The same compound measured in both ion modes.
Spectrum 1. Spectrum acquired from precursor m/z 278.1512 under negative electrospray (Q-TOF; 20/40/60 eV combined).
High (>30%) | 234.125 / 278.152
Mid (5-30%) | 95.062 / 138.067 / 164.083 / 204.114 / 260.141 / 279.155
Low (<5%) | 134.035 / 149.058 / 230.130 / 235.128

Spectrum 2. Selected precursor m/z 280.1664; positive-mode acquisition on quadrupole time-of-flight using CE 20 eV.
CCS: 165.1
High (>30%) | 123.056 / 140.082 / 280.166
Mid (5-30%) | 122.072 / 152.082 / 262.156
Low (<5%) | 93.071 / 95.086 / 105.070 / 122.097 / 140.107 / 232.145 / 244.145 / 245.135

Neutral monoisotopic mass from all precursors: 279.1585 from 278.1512 as [M-H]-, 279.1591 from 280.1664 as [M+H]+.
{"formula": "C14H21N3O3", "fragments": "from the [M-H]- precursor, 260.141 C14H18N3O2-, 234.125 C12H16N3O2-, 164.083 C8H10N3O-, 138.067 C6H8N3O-, 95.062 C5H7N2-", "smiles": "Cc1[nH]nc(C(=O)NC2CC(O)C23CCOCC3)c1C"}
